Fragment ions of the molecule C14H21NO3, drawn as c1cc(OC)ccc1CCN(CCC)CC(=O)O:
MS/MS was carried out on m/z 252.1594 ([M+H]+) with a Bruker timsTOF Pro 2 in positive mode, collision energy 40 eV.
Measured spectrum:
77.039 : 24 / 79.055 : 37 / 91.055 : 9 / 103.055 : 44 / 105.071 : 100 / 119.050 : 2 / 120.058 : 22 / 135.081 : 90
Collision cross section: 157.7
